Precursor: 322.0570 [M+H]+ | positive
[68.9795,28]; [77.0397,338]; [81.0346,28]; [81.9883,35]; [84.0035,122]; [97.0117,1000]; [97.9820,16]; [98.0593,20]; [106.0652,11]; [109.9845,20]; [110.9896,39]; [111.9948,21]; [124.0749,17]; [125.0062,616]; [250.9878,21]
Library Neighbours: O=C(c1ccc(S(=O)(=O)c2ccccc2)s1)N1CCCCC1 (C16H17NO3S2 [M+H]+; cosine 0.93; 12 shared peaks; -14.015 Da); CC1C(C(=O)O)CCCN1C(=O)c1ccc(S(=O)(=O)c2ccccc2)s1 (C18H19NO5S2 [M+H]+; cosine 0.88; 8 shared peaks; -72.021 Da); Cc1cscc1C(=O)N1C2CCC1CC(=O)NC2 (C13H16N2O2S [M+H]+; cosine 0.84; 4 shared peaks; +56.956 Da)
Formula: C15H15NO3S2
Smiles: O=C(c1ccc(S(=O)(=O)c2ccccc2)s1)N1CCCC1
Name: 1-[5-(benzenesulfonyl)thiophene-2-carbonyl]pyrrolidine
Instrument: Bruker timsTOF Pro 2
Collision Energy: 60 eV
Ccs: 175.8
